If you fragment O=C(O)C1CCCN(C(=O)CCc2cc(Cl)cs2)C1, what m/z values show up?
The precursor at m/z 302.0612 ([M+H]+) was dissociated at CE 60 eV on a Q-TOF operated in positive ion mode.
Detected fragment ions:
130.9721  1.00 [C5H4ClS+]
84.0813  0.40 [C5H10N+]
112.0762  0.10 [C6H10NO+]
110.0192  0.04 [C6H6S+]
87.0001  0.03
94.9953  0.02 [C5H3S+]
109.0111  0.02 [C6H5S+]
96.0035  0.02 [C5H4S+]
78.9410  0.02
